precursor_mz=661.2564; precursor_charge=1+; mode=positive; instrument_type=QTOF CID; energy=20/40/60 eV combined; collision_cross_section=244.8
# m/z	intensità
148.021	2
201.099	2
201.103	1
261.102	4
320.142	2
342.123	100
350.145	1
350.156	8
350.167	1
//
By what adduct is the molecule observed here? [2M+Na]+
Monoisotopic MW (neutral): 319.1332
Elemental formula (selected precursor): C32H36F2N6NaO6+
Write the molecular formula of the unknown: C16H18FN3O3
What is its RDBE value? 9
Moieties: amide; methoxy; nitrile; benzene ring; pyrrolidine; aryl fluoride
Top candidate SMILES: N(C)C(=O)C1(COC)CCCN1C(=O)c1ccc(F)c(C#N)c1
